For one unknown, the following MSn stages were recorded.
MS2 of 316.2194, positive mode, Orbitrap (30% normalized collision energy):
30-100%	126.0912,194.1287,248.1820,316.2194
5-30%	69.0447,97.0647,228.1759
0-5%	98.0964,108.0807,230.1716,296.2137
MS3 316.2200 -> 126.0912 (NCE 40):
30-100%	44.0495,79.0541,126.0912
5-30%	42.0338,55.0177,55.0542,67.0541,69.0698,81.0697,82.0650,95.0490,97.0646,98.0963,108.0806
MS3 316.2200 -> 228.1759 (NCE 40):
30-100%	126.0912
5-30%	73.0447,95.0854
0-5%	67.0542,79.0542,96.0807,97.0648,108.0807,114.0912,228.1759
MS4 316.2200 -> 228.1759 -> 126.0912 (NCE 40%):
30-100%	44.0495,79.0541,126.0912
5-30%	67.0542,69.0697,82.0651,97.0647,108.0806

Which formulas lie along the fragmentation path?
C16H28F2N3O+ -(C9H16F2N2)-> C7H12NO+
C16H28F2N3O+ -(C3H5FN2)-> C13H23FNO+ -(C6H11F)-> C7H12NO+
Note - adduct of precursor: [M+H]+. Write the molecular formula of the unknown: C16H27F2N3O. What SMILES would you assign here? CCC(F)(F)C(C)(C)CNC1CC(Cn2ccnc2)CC1O.
